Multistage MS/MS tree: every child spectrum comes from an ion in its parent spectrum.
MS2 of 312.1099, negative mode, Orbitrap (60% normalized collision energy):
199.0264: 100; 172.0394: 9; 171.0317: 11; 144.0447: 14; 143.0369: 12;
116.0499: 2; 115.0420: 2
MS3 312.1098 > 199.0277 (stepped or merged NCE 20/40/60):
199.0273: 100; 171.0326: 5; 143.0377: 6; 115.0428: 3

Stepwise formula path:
C15H14N5O3- -(C4H9N4)-> C11H5NO3-
{"adduct": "[M-H]-", "formula": "C15H15N5O3", "smiles": "CCCCn1c(=O)c(C(=O)c2nn[nH]n2)c(O)c2ccccc21"}
